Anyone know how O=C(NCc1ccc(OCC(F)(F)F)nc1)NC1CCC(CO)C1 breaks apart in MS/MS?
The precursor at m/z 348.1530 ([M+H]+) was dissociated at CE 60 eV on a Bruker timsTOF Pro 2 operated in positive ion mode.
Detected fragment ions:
    77.0392;92
    78.0343;252
    79.0546;527
    81.0703;999
    92.0500;113
    93.0580;261
    105.0453;300
    106.0290;159
    108.0447;575
    110.0214;308
    133.0397;733
    142.0469;250
    150.0433;138
    162.0532;719
    171.0492;123
    190.0481;923
    213.0481;375
    233.0543;364
